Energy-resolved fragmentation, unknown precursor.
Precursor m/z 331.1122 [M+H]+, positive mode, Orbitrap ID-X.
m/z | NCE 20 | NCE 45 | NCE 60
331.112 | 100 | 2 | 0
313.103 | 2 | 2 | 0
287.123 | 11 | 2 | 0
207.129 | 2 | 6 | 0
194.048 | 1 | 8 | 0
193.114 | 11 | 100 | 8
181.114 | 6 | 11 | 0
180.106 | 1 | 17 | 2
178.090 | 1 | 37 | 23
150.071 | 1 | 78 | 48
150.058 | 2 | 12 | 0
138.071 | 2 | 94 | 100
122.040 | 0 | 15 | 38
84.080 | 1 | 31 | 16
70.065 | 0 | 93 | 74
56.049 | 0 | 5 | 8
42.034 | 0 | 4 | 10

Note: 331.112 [C14H20FN2O4S+] is the top peak at low CE, replaced by 138.071 [C8H9FN+] once the energy is high.
Assign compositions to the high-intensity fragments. 287.123 C13H20FN2O2S+; 193.114 C11H14FN2+; 181.114 C10H14FN2+; 180.106 C7H18NO2S+; 178.090 C7H16NO2S+; 150.071 C9H9FN+; 150.058 C5H12NO2S+; 138.071 C8H9FN+
Molecular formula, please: C14H19FN2O4S
Give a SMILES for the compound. O=C(O)CS(=O)(=O)CCN1CCN(c2ccc(F)cc2)CC1
